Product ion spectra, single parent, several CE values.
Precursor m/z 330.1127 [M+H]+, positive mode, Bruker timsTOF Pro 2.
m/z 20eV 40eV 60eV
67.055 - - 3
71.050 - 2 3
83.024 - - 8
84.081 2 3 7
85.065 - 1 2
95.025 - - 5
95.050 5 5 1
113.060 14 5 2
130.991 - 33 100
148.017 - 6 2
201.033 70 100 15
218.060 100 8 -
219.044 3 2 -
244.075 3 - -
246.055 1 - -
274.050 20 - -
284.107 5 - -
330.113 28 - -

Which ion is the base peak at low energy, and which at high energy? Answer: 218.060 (C7H12N3O3S+) and 130.991 (C3H3N2O2S+), respectively.
Product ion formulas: 274.050 C9H12N3O5S+; 218.060 C7H12N3O3S+; 201.033 C7H9N2O3S+; 130.991 C3H3N2O2S+; 113.060 C6H9O2+
Give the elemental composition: C13H19N3O5S
Give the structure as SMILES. C=C(C)CC(NS(=O)(=O)c1cnn(C2CCOC2)c1)C(=O)O
Best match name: 4-methyl-2-[1-(oxolan-3-yl)-1H-pyrazole-4-sulfonamido]pent-4-enoic acid
